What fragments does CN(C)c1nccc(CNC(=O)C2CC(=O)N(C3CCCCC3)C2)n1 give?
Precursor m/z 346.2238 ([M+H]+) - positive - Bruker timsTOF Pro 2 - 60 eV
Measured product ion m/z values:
(80.049,7%)  (83.086,19%)  (84.044,20%)  (93.045,11%)  (94.053,8%)  (95.061,12%)  (97.076,6%)  (109.076,12%)  (112.112,8%)  (122.071,6%)  (124.087,16%)  (136.088,100%)  (151.098,10%)  (152.106,40%)  (153.114,39%)  (189.114,12%)  (207.124,15%)  (217.109,11%)  (235.119,21%)  (247.119,7%)
